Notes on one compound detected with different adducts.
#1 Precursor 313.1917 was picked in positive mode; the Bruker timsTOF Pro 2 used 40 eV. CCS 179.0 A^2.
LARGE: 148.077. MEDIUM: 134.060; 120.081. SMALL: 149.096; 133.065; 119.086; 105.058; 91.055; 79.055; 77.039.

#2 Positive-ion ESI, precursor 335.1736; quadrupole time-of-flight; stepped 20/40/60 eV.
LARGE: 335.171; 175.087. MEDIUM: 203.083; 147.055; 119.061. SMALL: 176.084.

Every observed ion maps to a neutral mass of 312.1844 from 313.1917 as [M+H]+; 312.1844 from 335.1736 as [M+Na]+.
formula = C19H24N2O2
fragments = from the [M+Na]+ precursor, 175.087 C10H11N2O+, 147.055 C8H7N2O+, 119.061 C7H7N2+
smiles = COc1ccc(C)cc1CCNC(=O)c1ccc(N(C)C)cc1
